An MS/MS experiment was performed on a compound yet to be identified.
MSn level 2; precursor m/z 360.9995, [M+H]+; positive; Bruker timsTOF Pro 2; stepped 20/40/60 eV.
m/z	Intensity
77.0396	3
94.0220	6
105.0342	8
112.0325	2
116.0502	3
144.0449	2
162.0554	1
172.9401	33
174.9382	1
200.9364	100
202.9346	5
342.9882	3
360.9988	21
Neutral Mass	359.9910
Precursor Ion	C16H11BrFN2O2+
Fragments	200.9364 C7H3BrFO+, 172.9401 C6H3BrF+, 94.0220 C6H3F+
Formula	C16H10BrFN2O2
Rdbe	12
Groups	amide; benzene ring; aryl fluoride; aryl bromide
Smiles	c1(Br)ccc(F)cc1C(=O)Nc1cc(-c2ccccc2)on1
